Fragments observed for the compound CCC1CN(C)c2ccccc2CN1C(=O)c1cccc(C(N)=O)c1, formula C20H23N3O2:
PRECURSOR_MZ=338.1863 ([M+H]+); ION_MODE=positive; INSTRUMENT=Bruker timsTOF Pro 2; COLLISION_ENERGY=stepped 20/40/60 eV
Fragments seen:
Big peaks [30-100%]: 338.1869 [C20H24N3O2+] / 219.1135 [C12H15N2O2+] / 174.1284 [C12H16N+] / 148.0398 [C8H6NO2+]
Mid-size peaks [5-30%]: 217.0978 [C12H13N2O2+] / 190.1467 [C12H18N2+] / 159.1034 [C11H13N+] / 158.0968 [C11H12N+] / 146.0946 / 145.0890 [C10H11N+] / 144.0813 [C10H10N+] / 120.0449 [C7H6NO+] / 103.0183 [C7H3O+] / 92.0498 [C6H6N+] / 75.0230 [C6H3+]
Small peaks [0-5%]: 132.0808 [C9H10N+]
CCS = 179.5
